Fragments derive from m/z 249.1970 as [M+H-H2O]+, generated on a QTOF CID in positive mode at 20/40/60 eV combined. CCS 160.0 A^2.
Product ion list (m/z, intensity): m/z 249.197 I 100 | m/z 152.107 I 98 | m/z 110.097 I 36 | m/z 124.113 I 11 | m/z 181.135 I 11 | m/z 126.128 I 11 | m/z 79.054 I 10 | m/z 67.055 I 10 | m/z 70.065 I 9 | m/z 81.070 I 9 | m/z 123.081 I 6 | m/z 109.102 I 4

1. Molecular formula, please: C15H26N2O2
2. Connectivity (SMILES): O=C(NCCC1(O)CCC1)N1CCCC(C2CC2)C1
3. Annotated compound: 3-cyclopropyl-N-[2-(1-hydroxycyclobutyl)ethyl]piperidine-1-carboxamide
